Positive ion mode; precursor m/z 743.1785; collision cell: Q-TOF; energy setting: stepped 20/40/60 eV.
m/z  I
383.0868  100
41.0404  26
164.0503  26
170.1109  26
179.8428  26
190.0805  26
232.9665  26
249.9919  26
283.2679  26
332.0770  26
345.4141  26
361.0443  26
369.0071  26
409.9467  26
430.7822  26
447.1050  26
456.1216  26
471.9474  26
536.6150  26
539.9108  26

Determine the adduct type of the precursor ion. [2M+Na]+. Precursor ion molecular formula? C36H34F2N4NaO6S2+. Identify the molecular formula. C18H17FN2O3S. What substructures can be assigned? ester; benzene ring; thiophene; pyrimidine; aryl fluoride. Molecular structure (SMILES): Cc1sc2nc(C(C)OC(=O)Cc3ccc(F)cc3)[nH]c(=O)c2c1C. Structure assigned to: 1-{5,6-dimethyl-4-oxo-3H,4H-thieno[2,3-d]pyrimidin-2-yl}ethyl 2-(4-fluorophenyl)acetate.
